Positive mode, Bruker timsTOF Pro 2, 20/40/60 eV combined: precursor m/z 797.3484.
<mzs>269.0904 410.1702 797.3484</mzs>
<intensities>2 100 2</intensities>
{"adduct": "[2M+Na]+", "neutral_mass": "387.1794", "formula": "C20H25N3O5", "groups": "carboxylic acid, amide, benzene ring, indole", "smiles": "CC(=O)NC(Cc1c[nH]c2ccccc12)C(=O)NCC1(C(=O)O)CCOCC1"}
